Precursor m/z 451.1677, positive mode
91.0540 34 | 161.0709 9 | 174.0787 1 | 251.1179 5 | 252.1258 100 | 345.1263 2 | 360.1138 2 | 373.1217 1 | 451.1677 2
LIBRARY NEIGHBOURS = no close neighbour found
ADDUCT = [M+H]+
CANDIDATE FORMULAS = C16H30Cl2F2N4O4 (-1.8 ppm), C25H26N2O4S (-2.0 ppm), C12H26Cl2F2N10O2 (+4.2 ppm), C16H26F4N2O8 (-4.7 ppm), C21H36ClO2PS2 (+4.7 ppm); 127 CHNOPSFCl formulas within 5 ppm
FORMULA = C25H26N2O4S
FRAGMENTS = 251.1179 C16H15N2O+; 161.0709 C9H9N2O+; 91.0540 C7H7+
DIAGNOSTIC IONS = 91.0540 = benzyl/tropylium
SMILES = CCOc1ccc(C)cc1S(=O)(=O)Nc1ccc2c(c1)CCC(=O)N2Cc1ccccc1
INSTRUMENT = Orbitrap ID-X
COLLISION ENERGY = 30% (normalized)
